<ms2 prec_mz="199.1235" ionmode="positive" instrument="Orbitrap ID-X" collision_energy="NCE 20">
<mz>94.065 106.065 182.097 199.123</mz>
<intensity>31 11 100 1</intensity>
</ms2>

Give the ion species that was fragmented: [M+H]+. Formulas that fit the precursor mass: C13H14N2 (+2.7 ppm), C10H15FN2O (-3.1 ppm). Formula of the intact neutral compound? C13H14N2. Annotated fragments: 182.097 C13H12N+, 106.065 C7H8N+, 94.065 C6H8N+. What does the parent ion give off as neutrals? H3N (ammonia) to 182.097. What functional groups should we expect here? primary amine, benzene ring, pyridine. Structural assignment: NC(Cc1ccccn1)c1ccccc1. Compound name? Lanicemine.
